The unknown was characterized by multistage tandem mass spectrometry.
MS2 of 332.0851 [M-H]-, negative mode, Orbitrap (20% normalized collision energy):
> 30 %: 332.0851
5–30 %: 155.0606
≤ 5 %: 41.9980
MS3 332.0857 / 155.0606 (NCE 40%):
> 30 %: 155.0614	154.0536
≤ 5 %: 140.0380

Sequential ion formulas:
C19H14N3OS-, minus C9H7NOS gives C10H7N2-
formula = C19H15N3OS
smiles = c12ccccc1[nH]c(C)c2C=NNC(=O)c1csc2ccccc12
name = N'-[(2-methyl-1H-indol-3-yl)methylene]-1-benzothiophene-3-carbohydrazide
